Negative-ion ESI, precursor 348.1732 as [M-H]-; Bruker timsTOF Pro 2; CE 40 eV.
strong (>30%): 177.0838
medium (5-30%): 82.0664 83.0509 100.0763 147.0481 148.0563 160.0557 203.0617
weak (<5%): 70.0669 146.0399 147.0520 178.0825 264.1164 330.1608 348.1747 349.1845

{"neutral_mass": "349.1802", "formula": "C18H24FN3O3", "rdbe": "8", "groups": "alcohol; urea; benzene ring; indole; morpholine; aryl fluoride", "smiles": "CC(O)CC1COCCN1C(=O)NCCc1c[nH]c2cc(F)ccc12"}
